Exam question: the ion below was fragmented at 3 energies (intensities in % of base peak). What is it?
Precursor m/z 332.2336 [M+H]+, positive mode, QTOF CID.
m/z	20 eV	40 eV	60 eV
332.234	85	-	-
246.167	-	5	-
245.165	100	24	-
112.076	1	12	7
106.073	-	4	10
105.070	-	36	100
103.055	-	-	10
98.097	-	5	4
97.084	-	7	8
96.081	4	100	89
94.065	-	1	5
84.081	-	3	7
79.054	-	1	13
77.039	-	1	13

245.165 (C15H21N2O+) dominates at low energy and 105.070 (C8H9+) at high energy.
Question: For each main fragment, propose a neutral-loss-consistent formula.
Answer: 245.165 C15H21N2O+; 112.076 C6H10NO+; 105.070 C8H9+; 96.081 C6H10N+; 79.054 C6H7+; 77.039 C6H5+
Question: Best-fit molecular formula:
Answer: C19H29N3O2
Question: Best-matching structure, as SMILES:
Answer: N1(CC(=O)NCc2cccc(C)c2)CCCC(N2CCOCC2)C1
Question: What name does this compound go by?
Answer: N-[(3-methylphenyl)methyl]-2-[3-(morpholin-4-yl)piperidin-1-yl]acetamide
